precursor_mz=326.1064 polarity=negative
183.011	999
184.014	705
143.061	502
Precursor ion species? [M+Cl]-. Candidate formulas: C18H17N3O (-0.6 ppm), C8H15F2N9O (+0.8 ppm), C12H22ClF4N (-2.4 ppm), C13H17F4N3 (+3.9 ppm), C11H14FN9 (+4.7 ppm); 9 CHNOPSFCl formulas within 5 ppm. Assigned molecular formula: C18H17N3O. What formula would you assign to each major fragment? 143.061 C9H7N2-. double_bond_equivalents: 12. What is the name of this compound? 4-(pyridin-2-yl)-N-(quinolin-3-yl)butanamide. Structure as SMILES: O=C(CCCc1ccccn1)Nc1cnc2ccccc2c1. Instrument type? Orbitrap ID-X. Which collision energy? 60% (normalized).
